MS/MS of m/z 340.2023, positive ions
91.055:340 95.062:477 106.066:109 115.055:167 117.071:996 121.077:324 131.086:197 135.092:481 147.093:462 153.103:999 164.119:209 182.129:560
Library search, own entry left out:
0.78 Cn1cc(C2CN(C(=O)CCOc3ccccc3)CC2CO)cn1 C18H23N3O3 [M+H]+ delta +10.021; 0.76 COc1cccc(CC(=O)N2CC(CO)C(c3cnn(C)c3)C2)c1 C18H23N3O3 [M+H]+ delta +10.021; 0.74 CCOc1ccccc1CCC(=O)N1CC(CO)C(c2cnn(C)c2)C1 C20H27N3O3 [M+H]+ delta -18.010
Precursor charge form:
[M+H]+
Composition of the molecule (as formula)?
C20H25N3O2
Major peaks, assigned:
182.129 C9H16N3O+; 153.103 C8H13N2O+; 147.093 C9H11N2+; 135.092 C8H11N2+; 121.077 C7H9N2+; 117.071 C9H9+; 95.062 C5H7N2+; 91.055 C7H7+
Groups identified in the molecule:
amide, alcohol, benzene ring, pyrrolidine, pyrazole
2D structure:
Cn1cc(C2CN(C(=O)CCC=Cc3ccccc3)CC2CO)cn1
Instrument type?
Bruker timsTOF Pro 2
Energy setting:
40 eV
CCS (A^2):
192.2
